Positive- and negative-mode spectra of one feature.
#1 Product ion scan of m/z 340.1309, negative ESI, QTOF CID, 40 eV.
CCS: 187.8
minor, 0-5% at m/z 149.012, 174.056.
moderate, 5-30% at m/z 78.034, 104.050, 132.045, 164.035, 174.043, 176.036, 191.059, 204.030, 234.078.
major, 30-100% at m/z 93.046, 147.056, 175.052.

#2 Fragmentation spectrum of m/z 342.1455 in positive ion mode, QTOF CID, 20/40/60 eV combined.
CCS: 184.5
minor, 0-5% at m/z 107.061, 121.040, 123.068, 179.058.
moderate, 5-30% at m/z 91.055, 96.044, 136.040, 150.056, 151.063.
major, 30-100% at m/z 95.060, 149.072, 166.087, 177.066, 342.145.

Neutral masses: 341.1382 from 340.1309 as [M-H]-, 341.1382 from 342.1455 as [M+H]+.
FORMULA	C18H19N3O4
FRAGMENTS	from the [M-H]- precursor, 191.059 C10H9NO3-, 175.052 C9H7N2O2-, 164.035 C8H6NO3-, 147.056 C8H7N2O-, 93.046 C5H5N2-
SMILES	COc1ccc(N2CC(C(=O)Nc3ccncc3)CC2=O)c(OC)c1
